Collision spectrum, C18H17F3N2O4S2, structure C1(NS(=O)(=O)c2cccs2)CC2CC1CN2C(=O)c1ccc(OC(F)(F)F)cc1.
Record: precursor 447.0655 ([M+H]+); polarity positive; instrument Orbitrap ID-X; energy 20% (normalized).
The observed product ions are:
#mz|RA|Ion
189.0156|455|C8H4F3O2+
206.0424|27|C8H7F3NO2+
284.0893|24|C14H13F3NO2+
363.0613|21|
447.0648|1000|C18H18F3N2O4S2+
